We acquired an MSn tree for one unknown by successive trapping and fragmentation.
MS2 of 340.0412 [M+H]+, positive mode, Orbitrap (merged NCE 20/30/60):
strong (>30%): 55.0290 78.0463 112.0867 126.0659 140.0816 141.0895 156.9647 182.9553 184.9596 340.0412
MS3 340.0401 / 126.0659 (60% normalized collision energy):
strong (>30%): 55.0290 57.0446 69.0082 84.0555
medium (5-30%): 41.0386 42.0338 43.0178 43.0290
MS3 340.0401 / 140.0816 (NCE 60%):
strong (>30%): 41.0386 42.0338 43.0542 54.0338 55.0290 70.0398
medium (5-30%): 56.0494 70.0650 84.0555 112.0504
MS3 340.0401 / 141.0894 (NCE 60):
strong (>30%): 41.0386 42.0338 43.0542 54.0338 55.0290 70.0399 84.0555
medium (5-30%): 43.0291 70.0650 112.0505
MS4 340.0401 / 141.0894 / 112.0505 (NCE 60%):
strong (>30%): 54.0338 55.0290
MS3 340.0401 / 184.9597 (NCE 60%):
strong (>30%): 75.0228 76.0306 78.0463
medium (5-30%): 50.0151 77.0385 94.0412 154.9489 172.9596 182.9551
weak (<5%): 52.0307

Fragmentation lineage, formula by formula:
C12H15BrN5O2+, minus C5H9N5O gives C7H6BrO+
Q: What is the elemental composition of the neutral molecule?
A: C12H14BrN5O2
Q: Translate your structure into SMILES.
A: CCCn1nnnc1NC(=O)COc1ccc(Br)cc1
